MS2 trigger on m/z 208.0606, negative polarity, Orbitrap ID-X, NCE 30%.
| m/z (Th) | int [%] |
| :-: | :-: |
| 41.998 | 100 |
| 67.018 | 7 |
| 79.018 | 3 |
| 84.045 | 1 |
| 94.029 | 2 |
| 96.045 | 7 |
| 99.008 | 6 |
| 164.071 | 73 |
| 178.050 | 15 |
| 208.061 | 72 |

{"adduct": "[M-H]-", "formula": "C10H11NO4", "groups": "carboxylic acid; lactam; furan", "smiles": "O=C(O)C1CC(=O)N(Cc2ccco2)C1"}
